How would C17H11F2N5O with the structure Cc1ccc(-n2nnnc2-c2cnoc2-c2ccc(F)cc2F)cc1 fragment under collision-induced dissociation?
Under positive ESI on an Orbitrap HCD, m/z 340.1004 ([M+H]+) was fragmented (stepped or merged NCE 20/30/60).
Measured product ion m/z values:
**Major (over 30%)** 141.014, 173.071, 297.084, 340.101
**Moderate (5 to 30%)** 145.076, 198.066, 284.101, 312.096
